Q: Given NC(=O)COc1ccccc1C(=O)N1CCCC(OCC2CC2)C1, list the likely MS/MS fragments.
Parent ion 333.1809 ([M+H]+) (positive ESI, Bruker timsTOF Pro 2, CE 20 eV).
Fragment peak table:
pk 84.0808 135
pk 102.0918 188
pk 121.0285 127
pk 150.0556 163
pk 156.1387 94
pk 178.0505 507
pk 232.0968 43
pk 234.1134 63
pk 261.1235 71
pk 262.1082 94
pk 279.1341 901
pk 288.1610 62
pk 315.1699 36
pk 316.1550 49
pk 333.1811 999
